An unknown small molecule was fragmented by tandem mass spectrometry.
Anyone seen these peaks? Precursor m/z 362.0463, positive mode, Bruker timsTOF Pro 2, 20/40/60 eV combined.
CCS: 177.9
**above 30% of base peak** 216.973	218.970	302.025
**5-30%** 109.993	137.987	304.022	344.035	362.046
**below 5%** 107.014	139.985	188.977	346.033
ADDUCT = [M+H]+
NEUTRAL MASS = 361.0387
PRECURSOR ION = C14H17ClNO6S+
FRAGMENTS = 344.035 C14H15ClNO5S+; 302.025 C12H13ClNO4S+; 216.973 C8H6ClO3S+; 188.977 C7H6ClO2S+; 107.014 C6H3O2+
FORMULA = C14H16ClNO6S
GROUPS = carboxylic acid; amide; benzene ring; morpholine; aryl chloride
SMILES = c1(C(=O)N2CCOC(CC(=O)O)C2)cc(S(C)(=O)=O)ccc1Cl
